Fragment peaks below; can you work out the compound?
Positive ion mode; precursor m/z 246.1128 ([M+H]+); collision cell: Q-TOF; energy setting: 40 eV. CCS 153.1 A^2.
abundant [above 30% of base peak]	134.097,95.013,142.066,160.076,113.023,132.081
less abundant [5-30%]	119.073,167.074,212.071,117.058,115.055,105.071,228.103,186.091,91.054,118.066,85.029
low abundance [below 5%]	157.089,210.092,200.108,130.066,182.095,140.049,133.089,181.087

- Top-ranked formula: C14H15NO3
- Can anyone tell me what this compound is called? 1-(4-methyl-2,3-dihydro-1H-indole-1-carbonyl)cyclopropane-1-carboxylic acid
- Best-matching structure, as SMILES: Cc1cccc2c1CCN2C(=O)C1(C(=O)O)CC1
